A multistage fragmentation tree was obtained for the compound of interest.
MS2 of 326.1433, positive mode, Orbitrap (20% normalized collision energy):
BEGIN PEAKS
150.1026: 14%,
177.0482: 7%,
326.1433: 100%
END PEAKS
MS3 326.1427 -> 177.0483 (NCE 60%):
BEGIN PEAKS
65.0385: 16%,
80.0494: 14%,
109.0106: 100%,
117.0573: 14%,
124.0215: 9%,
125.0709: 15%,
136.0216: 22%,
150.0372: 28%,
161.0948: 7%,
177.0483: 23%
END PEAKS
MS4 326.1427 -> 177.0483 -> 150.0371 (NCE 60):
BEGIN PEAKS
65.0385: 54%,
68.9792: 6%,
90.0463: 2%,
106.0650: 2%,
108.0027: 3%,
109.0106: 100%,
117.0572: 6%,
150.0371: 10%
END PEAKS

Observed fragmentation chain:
C17H20N5S+ -(C8H11N3)-> C9H9N2S+ -(CHN)-> C8H8NS+
adduct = [M+H]+
formula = C17H19N5S
smiles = c1(N2CCN(c3ncc(CC)cn3)CC2)nc2ccccc2s1
